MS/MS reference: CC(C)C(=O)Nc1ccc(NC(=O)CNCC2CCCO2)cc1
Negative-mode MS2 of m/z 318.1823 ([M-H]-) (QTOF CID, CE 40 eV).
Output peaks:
106.0547 7 C6H6N2-
107.0575 4
133.0395 11 C7H5N2O-
177.1033 100 C10H13N2O-
203.0809 11 C11H11N2O2-
203.0849 7
217.0982 4 C12H13N2O2-
318.1842 10 C17H24N3O3-
CCS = 188.7
